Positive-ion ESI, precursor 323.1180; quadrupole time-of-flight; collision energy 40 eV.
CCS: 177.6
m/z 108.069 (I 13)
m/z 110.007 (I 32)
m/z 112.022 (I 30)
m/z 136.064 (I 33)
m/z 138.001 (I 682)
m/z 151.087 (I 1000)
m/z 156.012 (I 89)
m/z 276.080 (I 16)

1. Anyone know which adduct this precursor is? [M+H]+
2. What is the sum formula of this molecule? C14H18N4O3S
3. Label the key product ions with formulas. 156.012 C6H6NO2S+, 151.087 C8H11N2O+, 138.001 C6H4NOS+, 136.064 C7H8N2O+, 110.007 C5H4NS+
4. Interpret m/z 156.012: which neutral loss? C8H13N3O
5. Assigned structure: CC(C)c1cc(C(=O)NCCc2nc(C(=O)O)cs2)nn1C
